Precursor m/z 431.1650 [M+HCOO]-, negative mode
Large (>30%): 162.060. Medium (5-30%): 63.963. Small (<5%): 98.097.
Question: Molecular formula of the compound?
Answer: C21H26N2O3S
Question: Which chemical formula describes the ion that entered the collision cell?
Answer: C22H27N2O5S-
Question: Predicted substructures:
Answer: sulfone; urea; benzene ring
Question: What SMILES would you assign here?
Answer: Cc1cc(CNC(=O)N2CCS(=O)(=O)CC(C)C2)ccc1-c1ccccc1
Question: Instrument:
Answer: Bruker timsTOF Pro 2
Question: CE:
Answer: 40 eV
Question: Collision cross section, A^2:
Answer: 203.7
